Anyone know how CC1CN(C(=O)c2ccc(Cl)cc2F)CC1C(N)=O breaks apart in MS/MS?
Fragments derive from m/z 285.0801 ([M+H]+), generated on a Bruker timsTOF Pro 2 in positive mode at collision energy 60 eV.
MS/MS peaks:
major, >30%: 108.985 128.991 [C6H3ClF+] 156.988. moderate, 5-30%: 93.015 [C6H2F+]. minor, <5%: 74.016 94.022 [C6H3F+].
Ion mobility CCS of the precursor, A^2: 159.7
